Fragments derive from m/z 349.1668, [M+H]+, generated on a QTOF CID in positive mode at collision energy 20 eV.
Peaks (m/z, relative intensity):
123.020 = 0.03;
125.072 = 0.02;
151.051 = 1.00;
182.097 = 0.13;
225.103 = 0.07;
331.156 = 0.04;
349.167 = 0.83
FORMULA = C20H20N4O2
GROUPS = amide; benzene ring; pyridine; pyrazole
SMILES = O=C(NC(Cc1ccccc1)c1ccccn1)c1cnn2c1OCCC2
